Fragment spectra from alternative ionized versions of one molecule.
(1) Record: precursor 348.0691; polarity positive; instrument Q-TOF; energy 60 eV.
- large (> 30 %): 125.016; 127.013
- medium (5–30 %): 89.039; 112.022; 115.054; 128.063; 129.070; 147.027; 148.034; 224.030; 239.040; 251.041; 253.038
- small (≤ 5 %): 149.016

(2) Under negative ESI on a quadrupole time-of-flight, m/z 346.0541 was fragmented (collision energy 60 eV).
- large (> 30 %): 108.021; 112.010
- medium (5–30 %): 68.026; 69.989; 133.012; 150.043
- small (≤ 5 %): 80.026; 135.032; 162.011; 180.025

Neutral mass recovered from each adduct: 347.0618 from 348.0691 as [M+H]+; 347.0614 from 346.0541 as [M-H]-.
formula: C15H14ClN5OS
fragments: from the [M+H]+ precursor, 251.041 C12H12ClN2S+; 239.040 C11H12ClN2S+; 224.030 C11H11ClNS+; 125.016 C7H6Cl+; 89.039 C7H5+
name: N-{5-[(2-chlorophenyl)methyl]-4-methyl-1,3-thiazol-2-yl}-2-(1H-1,2,4-triazol-1-yl)acetamide
smiles: Cc1nc(NC(=O)Cn2cncn2)sc1Cc1ccccc1Cl
